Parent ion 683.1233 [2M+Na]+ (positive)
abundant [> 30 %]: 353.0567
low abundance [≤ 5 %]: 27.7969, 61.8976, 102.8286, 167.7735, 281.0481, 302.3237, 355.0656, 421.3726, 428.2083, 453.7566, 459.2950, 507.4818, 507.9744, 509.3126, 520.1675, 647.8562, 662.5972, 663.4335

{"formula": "C14H13F3N2O2S", "instrument": "Bruker timsTOF Pro 2", "collision_energy": "40 eV", "ccs": "233.7"}
